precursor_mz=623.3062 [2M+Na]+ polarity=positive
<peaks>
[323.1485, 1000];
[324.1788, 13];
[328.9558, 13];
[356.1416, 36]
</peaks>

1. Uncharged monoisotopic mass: 300.1586
2. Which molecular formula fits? C16H20N4O2
3. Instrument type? Bruker timsTOF Pro 2
4. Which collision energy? 20 eV
